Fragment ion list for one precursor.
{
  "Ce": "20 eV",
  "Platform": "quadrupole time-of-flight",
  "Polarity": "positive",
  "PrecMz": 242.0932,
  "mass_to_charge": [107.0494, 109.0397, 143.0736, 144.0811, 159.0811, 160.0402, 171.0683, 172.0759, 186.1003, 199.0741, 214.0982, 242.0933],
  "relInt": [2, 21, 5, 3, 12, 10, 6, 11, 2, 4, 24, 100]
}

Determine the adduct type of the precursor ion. [M+H-NH3]+
What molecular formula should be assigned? C13H14N4O2
Structure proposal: Cc1ccc(C(N)=O)cc1NC(=O)c1ccnn1C
What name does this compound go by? N-(5-carbamoyl-2-methylphenyl)-1-methyl-1H-pyrazole-5-carboxamide
